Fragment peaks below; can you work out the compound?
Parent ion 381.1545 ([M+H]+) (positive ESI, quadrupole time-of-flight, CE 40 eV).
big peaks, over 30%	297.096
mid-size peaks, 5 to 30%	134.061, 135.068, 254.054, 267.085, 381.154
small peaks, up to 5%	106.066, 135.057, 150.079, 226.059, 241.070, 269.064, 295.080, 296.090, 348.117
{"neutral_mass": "380.1460", "precursor_ion": "C18H20F3N4O2+", "fragments": "297.096 C13H12F3N4O+, 269.064 C11H8F3N4O+, 267.085 C12H10F3N4+, 254.054 C11H7F3N3O+, 134.061 C8H8NO+", "formula": "C18H19F3N4O2", "smiles": "CC(C)(C)C(=O)N1CCOc2ccc(Nc3nccc(C(F)(F)F)n3)cc21"}
